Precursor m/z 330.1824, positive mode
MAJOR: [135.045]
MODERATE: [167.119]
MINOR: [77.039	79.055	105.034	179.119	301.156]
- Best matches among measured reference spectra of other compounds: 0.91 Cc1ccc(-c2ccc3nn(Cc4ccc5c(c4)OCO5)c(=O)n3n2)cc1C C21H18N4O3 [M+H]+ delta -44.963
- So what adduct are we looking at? [M+H]+
- Formulas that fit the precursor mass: C18H23N3O3 (+3.6 ppm), C15H27ClF3NO (+5.5 ppm), C12H24N7O2P (+6.7 ppm); 34 CHNOPSFCl formulas within 10 ppm
- Which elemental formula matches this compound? C18H23N3O3
- Annotated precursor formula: C18H24N3O3+
- Major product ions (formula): 179.119 C10H15N2O+; 167.119 C9H15N2O+; 135.045 C8H7O2+
- Tentative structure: Cn1ccnc1C1OCCCC1CNCc1ccc2c(c1)OCO2
- MS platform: Bruker timsTOF Pro 2
- Collision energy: 40 eV
- CCS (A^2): 177.8
